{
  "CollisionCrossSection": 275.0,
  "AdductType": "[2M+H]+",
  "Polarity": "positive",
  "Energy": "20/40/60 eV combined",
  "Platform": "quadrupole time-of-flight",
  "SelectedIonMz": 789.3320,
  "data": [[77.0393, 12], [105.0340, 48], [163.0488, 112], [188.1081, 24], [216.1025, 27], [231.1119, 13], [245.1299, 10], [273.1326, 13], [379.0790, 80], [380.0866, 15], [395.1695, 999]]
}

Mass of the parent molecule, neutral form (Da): 394.1617. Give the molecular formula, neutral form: C19H21F3N4O2. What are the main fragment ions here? 395.1695 C19H22F3N4O2+, 105.0340 C7H5O+. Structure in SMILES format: Cn1cc(CNC(=O)C2CCN(C(=O)c3ccccc3)CC2)c(C(F)(F)F)n1.
